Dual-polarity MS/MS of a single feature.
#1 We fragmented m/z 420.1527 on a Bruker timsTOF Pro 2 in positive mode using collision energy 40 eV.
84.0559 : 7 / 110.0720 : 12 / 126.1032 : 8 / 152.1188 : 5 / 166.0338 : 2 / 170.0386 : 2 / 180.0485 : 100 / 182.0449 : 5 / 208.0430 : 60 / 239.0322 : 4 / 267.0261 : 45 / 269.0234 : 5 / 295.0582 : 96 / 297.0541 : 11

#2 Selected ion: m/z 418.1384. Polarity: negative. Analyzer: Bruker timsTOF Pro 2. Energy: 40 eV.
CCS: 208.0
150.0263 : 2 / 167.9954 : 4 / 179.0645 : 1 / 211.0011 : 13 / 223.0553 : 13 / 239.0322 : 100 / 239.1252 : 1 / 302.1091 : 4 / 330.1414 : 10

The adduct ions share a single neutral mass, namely 419.1454 from 420.1527 as [M+H]+, 419.1457 from 418.1384 as [M-H]-.
{"formula": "C19H25N5O2S2", "fragments": "from the [M+H]+ precursor, 295.0582 C13H15N2O2S2+, 152.1188 C8H14N3+, 126.1032 C6H12N3+, 110.0720 C5H8N3+, 84.0559 C3H6N3+", "smiles": "CCn1c(SC(C)C(=O)Nc2ccnn2C(C)C)nc2sc(C)c(C)c2c1=O"}
